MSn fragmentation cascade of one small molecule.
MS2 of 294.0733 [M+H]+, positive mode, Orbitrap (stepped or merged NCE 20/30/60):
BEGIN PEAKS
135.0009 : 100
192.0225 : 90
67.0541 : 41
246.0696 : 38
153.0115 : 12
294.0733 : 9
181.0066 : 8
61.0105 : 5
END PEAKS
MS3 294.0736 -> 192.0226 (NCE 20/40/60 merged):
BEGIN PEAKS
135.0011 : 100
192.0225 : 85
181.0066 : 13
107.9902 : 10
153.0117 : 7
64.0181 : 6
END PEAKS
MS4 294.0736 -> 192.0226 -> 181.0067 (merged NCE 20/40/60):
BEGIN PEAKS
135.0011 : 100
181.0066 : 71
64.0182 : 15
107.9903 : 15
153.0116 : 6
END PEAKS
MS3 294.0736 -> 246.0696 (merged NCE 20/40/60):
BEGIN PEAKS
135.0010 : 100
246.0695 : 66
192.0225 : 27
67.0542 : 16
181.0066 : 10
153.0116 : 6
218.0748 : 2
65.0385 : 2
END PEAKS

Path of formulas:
C13H16N3OS2+ -(C5H10S)-> C8H6N3OS+
C13H16N3OS2+ -(CH4S)-> C12H12N3OS+
1. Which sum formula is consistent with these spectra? C13H15N3OS2
2. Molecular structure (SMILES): CSCC1CCCN1C(=O)c1ncnc2sccc12
